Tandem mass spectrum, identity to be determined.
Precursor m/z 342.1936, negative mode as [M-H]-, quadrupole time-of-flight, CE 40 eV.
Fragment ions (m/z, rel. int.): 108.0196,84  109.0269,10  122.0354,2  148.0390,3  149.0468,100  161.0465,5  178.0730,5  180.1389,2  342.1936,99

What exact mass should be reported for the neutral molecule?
343.2008
The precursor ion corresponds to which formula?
C18H24N5O2-
Which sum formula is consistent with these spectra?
C18H25N5O2
Write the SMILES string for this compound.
O=C(NCCc1nnc2c(=O)[nH]ccn12)C1CCC2CCCCC2C1
